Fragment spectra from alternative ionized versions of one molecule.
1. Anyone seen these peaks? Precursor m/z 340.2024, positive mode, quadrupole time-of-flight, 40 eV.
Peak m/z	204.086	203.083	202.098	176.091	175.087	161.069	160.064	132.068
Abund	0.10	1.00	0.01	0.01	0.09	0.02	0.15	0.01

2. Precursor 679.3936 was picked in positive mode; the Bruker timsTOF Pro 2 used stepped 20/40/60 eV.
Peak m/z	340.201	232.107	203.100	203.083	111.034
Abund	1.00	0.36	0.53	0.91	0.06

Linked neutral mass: 339.1951 from 340.2024 as [M+H]+; 339.1932 from 679.3936 as [2M+H]+
1. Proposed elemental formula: C20H25N3O2
2. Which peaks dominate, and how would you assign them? from the [M+H]+ precursor, 203.083 C11H11N2O2+, 175.087 C10H11N2O+, 160.064 C9H8N2O+
3. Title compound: 7-(2,3-dicyclopropylazetidine-1-carbonyl)-3,4-dimethyl-1,2,3,4-tetrahydroquinoxalin-2-one
4. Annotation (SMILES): CC1C(=O)Nc2cc(C(=O)N3CC(C4CC4)C3C3CC3)ccc2N1C
